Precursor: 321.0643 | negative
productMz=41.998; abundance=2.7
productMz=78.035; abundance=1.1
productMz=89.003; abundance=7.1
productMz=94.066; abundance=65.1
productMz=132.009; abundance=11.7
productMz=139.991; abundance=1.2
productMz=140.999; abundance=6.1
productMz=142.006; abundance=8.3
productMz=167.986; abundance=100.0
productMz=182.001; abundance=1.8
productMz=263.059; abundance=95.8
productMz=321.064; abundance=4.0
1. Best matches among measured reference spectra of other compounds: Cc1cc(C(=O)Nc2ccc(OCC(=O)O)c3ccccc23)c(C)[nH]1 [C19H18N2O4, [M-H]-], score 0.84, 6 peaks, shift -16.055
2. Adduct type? [M-H]-
3. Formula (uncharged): C15H15ClN2O4
4. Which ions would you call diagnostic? 41.998 = cyanate
5. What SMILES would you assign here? c1(NC(=O)c2cc(C)[nH]c2C)ccc(OCC(=O)O)c(Cl)c1
6. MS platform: Orbitrap ID-X, MSn scans merged into one pseudo-MS2
7. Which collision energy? stepped or merged NCE 20/30/40/60
